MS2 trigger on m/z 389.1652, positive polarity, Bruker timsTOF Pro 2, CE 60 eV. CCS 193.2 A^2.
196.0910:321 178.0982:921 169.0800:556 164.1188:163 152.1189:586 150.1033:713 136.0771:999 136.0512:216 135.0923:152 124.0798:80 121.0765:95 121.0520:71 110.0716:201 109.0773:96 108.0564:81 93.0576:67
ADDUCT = [M+H]+
NEUTRAL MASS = 388.1569
CANDIDATE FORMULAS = C14H28O12 (-0.4 ppm), C19H24N4O3S (+2.6 ppm), C19H24F4N2S (-4.4 ppm), C17H29ClF3O2P (+8.6 ppm), C16H25ClF4N2O2 (+9.9 ppm); 112 CHNOPSFCl formulas within 10 ppm
FORMULA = C19H24N4O3S
SMILES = n1(C)nc2c(c1NC(=O)CSCC(=O)Nc1ccc(OC)cc1)CCCC2
